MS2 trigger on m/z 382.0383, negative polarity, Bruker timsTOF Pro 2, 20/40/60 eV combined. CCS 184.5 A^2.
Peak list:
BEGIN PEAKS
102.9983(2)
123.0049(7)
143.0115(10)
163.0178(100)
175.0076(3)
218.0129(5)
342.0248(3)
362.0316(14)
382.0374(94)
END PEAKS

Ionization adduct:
[M-H]-
What's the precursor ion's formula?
C17H9ClF4N3O-
Product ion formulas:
362.0316 C17H8ClF3N3O-; 218.0129 C10H5ClN3O-; 163.0178 C7H3F4-; 143.0115 C7H2F3-; 123.0049 C7HF2-
Which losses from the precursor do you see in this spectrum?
FH (hydrogen fluoride) to 362.0316
Which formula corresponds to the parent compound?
C17H10ClF4N3O
What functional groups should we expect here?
amide; benzene ring; pyrazole; trifluoromethyl; aryl fluoride; aryl chloride
Propose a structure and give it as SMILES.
O=C(Nc1ccn(-c2ccccc2Cl)n1)c1ccc(F)cc1C(F)(F)F
